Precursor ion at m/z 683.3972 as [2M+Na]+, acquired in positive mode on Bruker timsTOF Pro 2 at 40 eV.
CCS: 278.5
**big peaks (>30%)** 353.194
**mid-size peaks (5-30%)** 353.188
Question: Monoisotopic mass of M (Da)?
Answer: 330.2056
Question: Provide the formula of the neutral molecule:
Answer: C18H26N4O2
Question: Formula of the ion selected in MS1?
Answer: C36H52N8NaO4+
